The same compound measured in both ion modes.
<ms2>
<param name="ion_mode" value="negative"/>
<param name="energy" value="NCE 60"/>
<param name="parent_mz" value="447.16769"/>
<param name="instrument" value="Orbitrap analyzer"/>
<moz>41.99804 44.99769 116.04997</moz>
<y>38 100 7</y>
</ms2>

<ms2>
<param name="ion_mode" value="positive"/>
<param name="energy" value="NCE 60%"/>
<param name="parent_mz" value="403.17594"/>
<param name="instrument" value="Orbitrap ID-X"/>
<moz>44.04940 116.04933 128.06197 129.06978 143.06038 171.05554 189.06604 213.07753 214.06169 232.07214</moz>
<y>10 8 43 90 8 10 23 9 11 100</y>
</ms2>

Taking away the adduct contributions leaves 402.1695 from 447.16769 as [M+HCOO]-; 402.1687 from 403.17594 as [M+H]+.
- Formula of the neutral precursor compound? C23H22N4O3
- Fragment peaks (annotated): from the [M+HCOO]- precursor, 41.99804 CNO-
- In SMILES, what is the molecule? NC(=O)c1cc(C(=O)N2CCOC3(CCc4ccccc43)C2)nn1-c1ccccc1
